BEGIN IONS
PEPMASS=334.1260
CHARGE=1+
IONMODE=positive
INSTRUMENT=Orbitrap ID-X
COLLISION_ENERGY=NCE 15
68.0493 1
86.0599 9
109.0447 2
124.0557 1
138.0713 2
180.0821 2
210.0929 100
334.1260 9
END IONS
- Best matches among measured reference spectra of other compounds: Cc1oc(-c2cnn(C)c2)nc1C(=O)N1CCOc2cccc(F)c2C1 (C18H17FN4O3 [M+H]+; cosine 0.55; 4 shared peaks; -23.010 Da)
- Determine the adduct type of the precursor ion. [M+H]+
- Suggest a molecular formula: C18H17F2NO3
- Assign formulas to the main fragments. 210.0929 C11H13FNO2+, 86.0599 C4H8NO+
- Putative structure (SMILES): OCC12COC(c3ccc(F)cc3)N1C(c1ccc(F)cc1)OC2
